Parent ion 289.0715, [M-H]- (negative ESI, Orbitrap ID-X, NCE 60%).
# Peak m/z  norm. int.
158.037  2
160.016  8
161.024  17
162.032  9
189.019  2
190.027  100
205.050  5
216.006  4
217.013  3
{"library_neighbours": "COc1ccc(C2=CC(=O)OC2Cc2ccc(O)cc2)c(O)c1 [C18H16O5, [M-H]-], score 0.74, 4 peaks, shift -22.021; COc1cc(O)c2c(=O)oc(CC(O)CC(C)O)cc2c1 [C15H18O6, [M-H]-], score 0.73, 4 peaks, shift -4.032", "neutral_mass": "290.0790", "candidate_formulas": "C10H21Cl2FN2S (+0.4 ppm), C15H14O6 (-0.9 ppm), C9H15FN6S2 (+1.4 ppm), C7H16ClFN4O5 (-1.9 ppm), C16H15FO2S (+3.8 ppm); 28 CHNOPSFCl formulas within 5 ppm", "formula": "C15H14O6", "fragments": "190.027 C10H6O4-; 162.032 C9H6O3-; 161.024 C9H5O3-", "class": "Naphthopyrans / Naphthopyranones", "smiles": "COc1cc(O)cc2cc3c(c(O)c12)C(=O)CC(C)(O)O3", "name": "O8-Demethylfonsecin B", "main_family": "Trichocomaceae"}
